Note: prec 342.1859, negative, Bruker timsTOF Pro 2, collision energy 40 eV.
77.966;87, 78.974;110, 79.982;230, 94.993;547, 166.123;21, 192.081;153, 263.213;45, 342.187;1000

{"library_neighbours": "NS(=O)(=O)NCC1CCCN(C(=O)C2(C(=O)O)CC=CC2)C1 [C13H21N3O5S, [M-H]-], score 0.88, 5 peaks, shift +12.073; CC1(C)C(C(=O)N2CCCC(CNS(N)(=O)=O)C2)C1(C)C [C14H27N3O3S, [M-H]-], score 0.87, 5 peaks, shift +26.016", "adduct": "[M-H]-", "neutral_mass": "343.1930", "candidate_formulas": "C14H23F2N7O (-0.1 ppm), C16H29N3O3S (+0.6 ppm), C16H27ClFN5 (-2.1 ppm); 35 CHNOPSFCl formulas within 10 ppm", "formula": "C16H29N3O3S", "fragments": "263.213 C16H27N2O-; 192.081 C6H14N3O2S-; 94.993 H3N2O2S-; 79.982 H2NO2S-; 78.974 HNO2S-; 77.966 NO2S-", "smiles": "NS(=O)(=O)NCC1CCCN(C(=O)C2CC2C2CCCCC2)C1"}
